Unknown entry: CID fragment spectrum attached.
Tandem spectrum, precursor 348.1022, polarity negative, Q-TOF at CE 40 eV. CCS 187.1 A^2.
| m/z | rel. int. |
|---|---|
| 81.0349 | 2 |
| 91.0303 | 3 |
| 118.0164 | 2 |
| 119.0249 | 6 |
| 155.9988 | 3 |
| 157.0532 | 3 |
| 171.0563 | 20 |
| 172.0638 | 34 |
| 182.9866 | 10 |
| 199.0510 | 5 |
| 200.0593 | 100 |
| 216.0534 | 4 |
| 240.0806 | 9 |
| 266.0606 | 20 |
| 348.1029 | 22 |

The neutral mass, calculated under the [M-H]- assumption, is 348.1022 + 1.0073 = 349.1095 Da.
10 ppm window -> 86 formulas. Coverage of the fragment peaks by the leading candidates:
C16H19N3O4S -0.4 ppm, 100%
C14H21FNO6P +1.2 ppm, 100%
C17H20NO5P +4.5 ppm, 100%
Explained-intensity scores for C16H19N3O4S and C17H20NO5P are indistinguishable; the molecular formula is C16H19N3O4S (-0.4 ppm, RDBE 9).
Explaining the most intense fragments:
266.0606 C11H12N3O3S-, loss of C5H6O
240.0806 C10H14N3O2S-, loss of C6H4O2
200.0593 C11H8N2O2-, loss of C5H10NO2S
199.0510 C11H7N2O2-, loss of C5H11NO2S
182.9866 C6H3N2O3S-, loss of C10H15NO
171.0563 C10H7N2O-, loss of C6H11NO3S
119.0249 C6H3N2O-, loss of C10H15NO3S
Putative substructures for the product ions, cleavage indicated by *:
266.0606 *C(=O)Nc1ccc(S(=O)(=O)N2CCCCC2)cn1
240.0806 *Nc1ccc(S(=O)(=O)N2CCCCC2)cn1
200.0593 *c1ccc(NC(=O)c2occc2C)nc1
199.0510 *c1ccc(NC(=O)c2occc2C)nc1
The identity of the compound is Cc1ccoc1C(=O)Nc1ccc(S(=O)(=O)N2CCCCC2)cn1, formula C16H19N3O4S.
